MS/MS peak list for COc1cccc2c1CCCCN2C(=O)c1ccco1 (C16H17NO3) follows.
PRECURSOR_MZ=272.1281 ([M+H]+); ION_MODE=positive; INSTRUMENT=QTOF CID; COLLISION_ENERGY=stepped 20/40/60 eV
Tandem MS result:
ABUNDANT (above 30% of base peak): m/z 162.0556 [C9H8NO2+]	272.1287 [C16H18NO3+]
LESS ABUNDANT (5-30%): m/z 77.0395 [C6H5+]	95.0133 [C5H3O2+]	104.0501 [C7H6N+]	132.0450 [C8H6NO+]	204.1030 [C12H14NO2+]
LOW ABUNDANCE (below 5%): m/z 134.0606 [C8H8NO+]	176.1076 [C11H14NO+]	187.0639 [C11H9NO2+]	202.0871 [C12H12NO2+]
CCS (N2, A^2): 157.3
